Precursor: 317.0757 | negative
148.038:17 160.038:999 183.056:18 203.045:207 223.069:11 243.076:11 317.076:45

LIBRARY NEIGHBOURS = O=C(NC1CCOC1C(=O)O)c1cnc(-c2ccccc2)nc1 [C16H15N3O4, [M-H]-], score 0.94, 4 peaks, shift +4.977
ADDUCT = [M-H]-
CANDIDATE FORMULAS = C9H19ClN2O8 (-0.1 ppm), C13H13F3N2O4 (+0.7 ppm), C9H20FN2O5PS (+4.8 ppm), C9H15FN8S2 (-4.8 ppm); 75 CHNOPSFCl formulas within 10 ppm
FORMULA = C13H13F3N2O4
FRAGMENTS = 203.045 C10H7N2O3-; 160.038 C7H5F3N-
GROUPS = carboxylic acid; amide; pyridine; trifluoromethyl
SMILES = Cc1nc(C(F)(F)F)ccc1C(=O)NC1CCOC1C(=O)O
INSTRUMENT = Bruker timsTOF Pro 2
COLLISION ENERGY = 40 eV
CCS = 169.9
